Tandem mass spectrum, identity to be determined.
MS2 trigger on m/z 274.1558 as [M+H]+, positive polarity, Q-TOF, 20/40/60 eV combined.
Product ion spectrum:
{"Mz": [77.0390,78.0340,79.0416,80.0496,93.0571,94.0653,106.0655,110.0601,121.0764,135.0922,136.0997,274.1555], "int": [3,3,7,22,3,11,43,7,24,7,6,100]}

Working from [M+H]+: M = 274.1558 - 1.0073 = 273.1485 Da.
13 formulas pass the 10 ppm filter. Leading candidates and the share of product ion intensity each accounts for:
C8H19N9S +0.4 ppm, 95%
C12H20FN3O3 -1.3 ppm, 100%
C15H19N3O2 +2.9 ppm, 100%
C8H16FN9O +8.6 ppm, 100%
C12H23N3O2S -9.4 ppm, 100%
Equal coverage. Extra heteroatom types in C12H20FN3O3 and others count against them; C15H19N3O2 stands (+2.9 ppm, RDBE 8).
Fragment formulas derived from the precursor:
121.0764 C7H9N2+, loss of C8H11NO2
106.0655 C7H8N+, loss of C8H12N2O2
94.0653 C6H8N+, loss of C9H12N2O2
80.0496 C5H6N+, loss of C10H14N2O2
79.0416 C5H5N+, loss of C10H15N2O2
Fragmentation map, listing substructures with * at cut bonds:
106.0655 *C(C)c1ccncc1
94.0653 *C(*)c1ccncc1
80.0496 *c1ccncc1
79.0416 *c1ccncc1
Solution: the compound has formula C15H19N3O2 and SMILES Cc1noc(C)c1CC(=O)N(C)C(C)c1ccncc1.
